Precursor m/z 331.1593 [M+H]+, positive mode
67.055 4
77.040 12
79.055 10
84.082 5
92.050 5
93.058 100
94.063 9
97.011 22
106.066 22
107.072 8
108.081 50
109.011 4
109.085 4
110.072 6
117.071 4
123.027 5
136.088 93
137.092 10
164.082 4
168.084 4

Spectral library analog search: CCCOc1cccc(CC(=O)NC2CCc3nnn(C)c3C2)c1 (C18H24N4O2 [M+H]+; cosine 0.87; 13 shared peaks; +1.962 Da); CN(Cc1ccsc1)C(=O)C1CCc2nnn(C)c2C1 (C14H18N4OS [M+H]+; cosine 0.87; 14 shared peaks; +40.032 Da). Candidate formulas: C17H22N4OS (+1.8 ppm), C14H29ClFO3P (-2.0 ppm), C19H23ClN2O (+6.5 ppm), C10H19FN10S (+6.5 ppm), C18H23N2O2P (+7.0 ppm); 46 CHNOPSFCl formulas within 10 ppm. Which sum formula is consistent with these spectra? C17H22N4OS. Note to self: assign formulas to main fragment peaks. 136.088 C7H10N3+; 108.081 C7H10N+; 93.058 C6H7N+. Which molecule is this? 1-methyl-6-[4-(thiophen-3-yl)piperidine-1-carbonyl]-4,5,6,7-tetrahydro-1H-1,2,3-benzotriazole. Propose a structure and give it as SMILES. Cn1nnc2c1CC(C(=O)N1CCC(c3ccsc3)CC1)CC2. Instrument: Bruker timsTOF Pro 2. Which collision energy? 60 eV. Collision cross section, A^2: 185.2.
